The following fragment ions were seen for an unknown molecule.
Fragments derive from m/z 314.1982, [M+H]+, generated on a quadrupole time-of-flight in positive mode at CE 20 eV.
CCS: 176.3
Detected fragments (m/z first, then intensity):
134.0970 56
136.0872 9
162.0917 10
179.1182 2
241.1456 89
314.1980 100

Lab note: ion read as [M+H]+, so M = 314.1982 - 1.0073 = 313.1909 Da.
10 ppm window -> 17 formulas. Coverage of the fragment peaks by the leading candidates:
C14H24FN5O2 -1.5 ppm, 100%
C17H23N5O +2.1 ppm, 100%
C15H28N3O2P -3.2 ppm, 100%
Parsimony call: C17H23N5O (+2.1 ppm, RDBE 9) beats C14H24FN5O2, which covers the fragments equally but needs more heteroatom kinds.
Peak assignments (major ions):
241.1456 C14H17N4+, loss of C3H7NO
162.0917 C10H12NO+, loss of C7H12N4
136.0872 C7H10N3+, loss of C10H14N2O
134.0970 C9H12N+, loss of C8H12N4O
The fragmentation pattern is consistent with Cc1nc2n(n1)CC(NC(C(=O)N(C)C)c1ccccc1)CC2, formula C17H23N5O.
